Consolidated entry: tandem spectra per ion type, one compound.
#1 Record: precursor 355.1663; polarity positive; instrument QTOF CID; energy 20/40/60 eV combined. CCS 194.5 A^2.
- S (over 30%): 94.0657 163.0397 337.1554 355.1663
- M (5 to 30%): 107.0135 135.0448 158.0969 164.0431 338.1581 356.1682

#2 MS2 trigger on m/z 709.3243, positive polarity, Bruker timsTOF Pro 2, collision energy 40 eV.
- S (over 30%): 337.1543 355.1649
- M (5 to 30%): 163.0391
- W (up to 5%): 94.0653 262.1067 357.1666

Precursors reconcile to 354.1590 from 355.1663 as [M+H]+, 354.1585 from 709.3243 as [2M+H]+.
Proposed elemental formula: C20H22N2O4
Label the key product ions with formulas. from the [2M+H]+ precursor, 355.1649 C20H23N2O4+; 337.1543 C20H21N2O3+; 163.0391 C9H7O3+; 94.0653 C6H8N+
Any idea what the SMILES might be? c1cc(CC2(O)CCN(C(=O)c3ccc4c(c3)OCCO4)CC2)ccn1
Name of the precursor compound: 1-(2,3-dihydro-1,4-benzodioxine-6-carbonyl)-4-[(pyridin-4-yl)methyl]piperidin-4-ol
